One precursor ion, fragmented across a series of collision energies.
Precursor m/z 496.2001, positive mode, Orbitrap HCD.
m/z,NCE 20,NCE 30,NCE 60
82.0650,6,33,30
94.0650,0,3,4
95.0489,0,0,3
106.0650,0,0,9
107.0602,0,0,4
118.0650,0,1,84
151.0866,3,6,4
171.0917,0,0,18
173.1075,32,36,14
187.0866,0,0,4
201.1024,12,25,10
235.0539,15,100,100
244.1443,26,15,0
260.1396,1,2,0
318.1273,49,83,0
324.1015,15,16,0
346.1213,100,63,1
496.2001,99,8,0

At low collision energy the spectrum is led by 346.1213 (C17H20N3O3S+); at high energy, 235.0539 (C11H11N2O2S+) takes over.
ADDUCT: [M+H]+
FORMULA: C25H29N5O4S
NAME: 1-[(3,5-DIMETHYL-1-PHENYL-1H-PYRAZOL-4-YL)SULFONYL]-N-(4-ACETAMIDOPHENYL)PIPERIDINE-4-CARBOXAMIDE
SMILES: CC(=O)Nc1ccc(NC(=O)C2CCN(S(=O)(=O)c3c(C)nn(-c4ccccc4)c3C)CC2)cc1
